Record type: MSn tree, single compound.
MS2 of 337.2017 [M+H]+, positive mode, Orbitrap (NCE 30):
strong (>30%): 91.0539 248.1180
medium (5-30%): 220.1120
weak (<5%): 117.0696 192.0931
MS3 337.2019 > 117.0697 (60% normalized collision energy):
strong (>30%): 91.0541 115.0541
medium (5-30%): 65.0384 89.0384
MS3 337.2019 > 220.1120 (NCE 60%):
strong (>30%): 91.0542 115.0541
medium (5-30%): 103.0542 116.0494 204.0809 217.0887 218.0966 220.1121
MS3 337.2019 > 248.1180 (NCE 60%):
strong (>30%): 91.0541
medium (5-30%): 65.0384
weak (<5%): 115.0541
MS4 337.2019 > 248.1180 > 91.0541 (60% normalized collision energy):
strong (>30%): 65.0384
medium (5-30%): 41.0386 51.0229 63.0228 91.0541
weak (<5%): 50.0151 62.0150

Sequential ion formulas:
C20H25N4O+ -(C4H11NO)-> C16H14N3+ -(C9H7N3)-> C7H7+
FORMULA: C20H24N4O
SMILES: CC(C)(CO)NCc1nn(Cc2ccccc2)nc1-c1ccccc1
